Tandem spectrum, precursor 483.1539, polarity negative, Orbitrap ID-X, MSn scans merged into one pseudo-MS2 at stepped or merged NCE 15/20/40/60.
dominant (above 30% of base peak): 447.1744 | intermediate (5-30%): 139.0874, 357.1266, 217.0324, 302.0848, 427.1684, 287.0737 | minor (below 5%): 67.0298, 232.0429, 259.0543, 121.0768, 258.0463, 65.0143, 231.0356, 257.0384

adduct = [M+Cl]-
formula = C21H23F3N6O2
name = Tanzisertib
smiles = OC1CCC(Nc2ncc3nc(Nc4c(F)cc(F)cc4F)n(C4CCOC4)c3n2)CC1
